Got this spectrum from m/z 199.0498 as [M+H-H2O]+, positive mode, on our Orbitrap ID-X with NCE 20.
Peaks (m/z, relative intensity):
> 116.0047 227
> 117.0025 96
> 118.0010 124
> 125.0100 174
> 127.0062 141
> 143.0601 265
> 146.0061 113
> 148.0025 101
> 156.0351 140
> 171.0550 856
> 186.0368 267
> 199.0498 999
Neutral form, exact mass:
216.0535
Determine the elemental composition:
C11H8N2O3
Which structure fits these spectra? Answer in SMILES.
O=C(O)c1ccc(-c2cccnc2)[nH]c1=O
